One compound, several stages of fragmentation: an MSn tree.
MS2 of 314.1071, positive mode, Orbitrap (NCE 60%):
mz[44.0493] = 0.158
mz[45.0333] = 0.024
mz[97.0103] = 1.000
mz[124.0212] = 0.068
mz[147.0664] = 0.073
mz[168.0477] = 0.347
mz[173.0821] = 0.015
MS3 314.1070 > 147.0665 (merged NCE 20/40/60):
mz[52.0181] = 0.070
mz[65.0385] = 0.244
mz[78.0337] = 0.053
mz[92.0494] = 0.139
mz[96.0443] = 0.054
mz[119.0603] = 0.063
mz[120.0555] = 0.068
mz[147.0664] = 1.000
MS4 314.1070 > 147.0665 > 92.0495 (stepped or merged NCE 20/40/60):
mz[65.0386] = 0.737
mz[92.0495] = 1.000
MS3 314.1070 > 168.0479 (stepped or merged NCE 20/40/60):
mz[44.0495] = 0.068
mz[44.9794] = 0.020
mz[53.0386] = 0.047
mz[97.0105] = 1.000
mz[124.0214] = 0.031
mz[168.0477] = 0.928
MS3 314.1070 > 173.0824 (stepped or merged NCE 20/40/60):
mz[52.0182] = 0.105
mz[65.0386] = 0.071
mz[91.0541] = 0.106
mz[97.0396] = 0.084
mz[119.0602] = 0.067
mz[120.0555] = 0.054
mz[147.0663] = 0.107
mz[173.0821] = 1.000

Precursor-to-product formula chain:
C15H16N5OS+ -(C8H9NOS)-> C7H7N4+ -(CHN3)-> C6H6N+
C15H16N5OS+ -(C7H6N4)-> C8H10NOS+
C15H16N5OS+ -(C6H7NOS)-> C9H9N4+
adduct	[M+H]+
formula	C15H15N5OS
smiles	O=C(Cc1ccsc1)NCCn1ccc(-c2cnccn2)n1
